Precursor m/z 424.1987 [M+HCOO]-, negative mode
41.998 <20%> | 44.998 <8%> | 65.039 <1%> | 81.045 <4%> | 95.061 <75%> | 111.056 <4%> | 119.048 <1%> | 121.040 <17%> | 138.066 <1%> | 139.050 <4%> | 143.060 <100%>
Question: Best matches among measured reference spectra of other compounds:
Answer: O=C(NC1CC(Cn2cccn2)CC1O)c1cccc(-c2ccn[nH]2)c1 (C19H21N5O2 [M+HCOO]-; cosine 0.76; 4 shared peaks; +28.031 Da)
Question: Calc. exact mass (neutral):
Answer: 379.2008
Question: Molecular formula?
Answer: C21H25N5O2
Question: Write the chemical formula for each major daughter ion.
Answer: 41.998 CNO-
Question: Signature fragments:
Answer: 41.998 = cyanate
Question: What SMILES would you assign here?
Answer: c1cccc(-c2nccn2CC2CC(O)C(NC(=O)Cc3cc(C)[nH]n3)C2)c1
Question: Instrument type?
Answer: Orbitrap ID-X
Question: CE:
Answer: NCE 60
